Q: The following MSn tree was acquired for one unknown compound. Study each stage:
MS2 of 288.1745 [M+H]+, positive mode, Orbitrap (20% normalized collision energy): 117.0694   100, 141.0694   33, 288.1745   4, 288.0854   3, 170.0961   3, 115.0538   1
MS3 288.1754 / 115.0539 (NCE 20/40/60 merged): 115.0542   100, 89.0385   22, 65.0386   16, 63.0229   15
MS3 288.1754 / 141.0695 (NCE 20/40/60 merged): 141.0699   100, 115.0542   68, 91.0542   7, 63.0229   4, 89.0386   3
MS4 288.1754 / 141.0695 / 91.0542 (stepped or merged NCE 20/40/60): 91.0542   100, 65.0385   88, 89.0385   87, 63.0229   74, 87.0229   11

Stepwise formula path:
C21H22N+, minus C12H15N gives C9H7+
C21H22N+, minus C10H13N gives C11H9+, minus C4H2 gives C7H7+
1. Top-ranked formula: C21H21N
2. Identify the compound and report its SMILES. CN(CC=Cc1ccccc1)Cc1cccc2ccccc12
3. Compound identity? Naftifine
